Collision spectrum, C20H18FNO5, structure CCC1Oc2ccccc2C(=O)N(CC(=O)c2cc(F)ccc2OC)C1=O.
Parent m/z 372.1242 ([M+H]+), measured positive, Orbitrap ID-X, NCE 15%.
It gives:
179.070 3
194.061 11 C10H9FNO2+
224.108 100 C12H15FNO2+
234.093 12 C13H13FNO2+
344.129 21 C19H19FNO4+
372.124 11 C20H19FNO5+
